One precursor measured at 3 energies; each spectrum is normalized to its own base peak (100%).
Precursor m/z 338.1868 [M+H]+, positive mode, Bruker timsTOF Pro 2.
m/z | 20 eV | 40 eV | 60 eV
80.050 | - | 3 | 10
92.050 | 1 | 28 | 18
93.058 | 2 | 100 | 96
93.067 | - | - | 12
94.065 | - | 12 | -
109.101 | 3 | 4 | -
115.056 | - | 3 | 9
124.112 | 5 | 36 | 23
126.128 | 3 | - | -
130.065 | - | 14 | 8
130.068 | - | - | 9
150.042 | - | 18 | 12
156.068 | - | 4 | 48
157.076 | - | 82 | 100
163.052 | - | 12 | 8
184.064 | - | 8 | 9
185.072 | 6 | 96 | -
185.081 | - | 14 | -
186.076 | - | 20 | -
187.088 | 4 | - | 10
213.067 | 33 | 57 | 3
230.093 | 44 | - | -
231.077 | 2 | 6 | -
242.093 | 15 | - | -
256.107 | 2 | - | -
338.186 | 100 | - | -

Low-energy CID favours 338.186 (C20H24N3O2+), whereas high-energy CID favours 157.076 (C10H9N2+).
FORMULA: C20H23N3O2
SMILES: c1cc(COc2cccnc2C(=O)NC2CC23CCCCC3)ccn1
